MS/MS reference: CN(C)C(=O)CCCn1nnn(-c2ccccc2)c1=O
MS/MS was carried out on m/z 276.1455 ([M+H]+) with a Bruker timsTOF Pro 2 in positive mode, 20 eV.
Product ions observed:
72.0453  28 (C3H6NO+); 112.0399  126; 114.0920  1000 (C6H12NO+); 157.0978  35; 160.0766  75; 185.0720  21; 203.0824  371; 231.0886  304 (C11H11N4O2+); 276.1460  298 (C13H18N5O2+)
Collision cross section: 163.6
